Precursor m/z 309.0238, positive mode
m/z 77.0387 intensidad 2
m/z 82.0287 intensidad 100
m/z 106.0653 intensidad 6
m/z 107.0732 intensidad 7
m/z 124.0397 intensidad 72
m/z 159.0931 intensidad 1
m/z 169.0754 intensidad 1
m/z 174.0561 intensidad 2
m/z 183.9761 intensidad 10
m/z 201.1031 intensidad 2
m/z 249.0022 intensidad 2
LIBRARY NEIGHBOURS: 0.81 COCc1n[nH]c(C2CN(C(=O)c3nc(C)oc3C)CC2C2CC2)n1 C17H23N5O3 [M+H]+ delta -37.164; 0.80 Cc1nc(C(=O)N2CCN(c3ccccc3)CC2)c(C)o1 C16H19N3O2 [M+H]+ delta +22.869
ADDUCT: [M+H]+
NEUTRAL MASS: 308.0160
FORMULA: C13H13BrN2O2
PRECURSOR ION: C13H14BrN2O2+
FRAGMENTS: 183.9761 C7H7BrN+; 124.0397 C6H6NO2+; 107.0732 C7H9N+; 106.0653 C7H8N+; 82.0287 C4H4NO+
SMILES: Cc1ccc(NC(=O)c2c(C)noc2C)c(Br)c1
INSTRUMENT: Bruker timsTOF Pro 2
COLLISION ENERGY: 40 eV
CCS: 159.5
